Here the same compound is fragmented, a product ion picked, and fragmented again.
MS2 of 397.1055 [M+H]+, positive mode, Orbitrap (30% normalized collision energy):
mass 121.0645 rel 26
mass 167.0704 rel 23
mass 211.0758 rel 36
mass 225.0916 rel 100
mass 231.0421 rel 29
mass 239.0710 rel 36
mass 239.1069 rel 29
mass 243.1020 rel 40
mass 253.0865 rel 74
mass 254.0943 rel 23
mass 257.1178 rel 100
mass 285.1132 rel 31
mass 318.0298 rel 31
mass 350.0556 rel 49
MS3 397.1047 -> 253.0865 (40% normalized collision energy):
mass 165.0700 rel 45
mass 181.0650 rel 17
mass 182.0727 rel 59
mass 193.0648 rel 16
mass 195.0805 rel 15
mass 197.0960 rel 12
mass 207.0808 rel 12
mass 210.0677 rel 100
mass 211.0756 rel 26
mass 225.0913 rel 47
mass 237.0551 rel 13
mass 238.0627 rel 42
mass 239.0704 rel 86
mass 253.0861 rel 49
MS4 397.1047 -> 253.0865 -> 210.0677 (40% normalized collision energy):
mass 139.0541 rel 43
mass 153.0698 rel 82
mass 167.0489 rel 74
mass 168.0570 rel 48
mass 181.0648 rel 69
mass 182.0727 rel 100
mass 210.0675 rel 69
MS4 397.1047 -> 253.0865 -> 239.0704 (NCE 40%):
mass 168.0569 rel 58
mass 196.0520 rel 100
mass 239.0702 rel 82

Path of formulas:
C18H22O8P+ -(C2H9O5P)-> C16H13O3+ -(C2H3O)-> C14H10O2+
C18H22O8P+ -(C2H9O5P)-> C16H13O3+ -(CH2)-> C15H11O3+
Q: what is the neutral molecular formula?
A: C18H21O8P
Q: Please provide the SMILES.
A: COc1ccc(C=Cc2cc(OC)c(OC)c(OC)c2)cc1OP(=O)(O)O
Q: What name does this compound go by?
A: Fosbretabulin
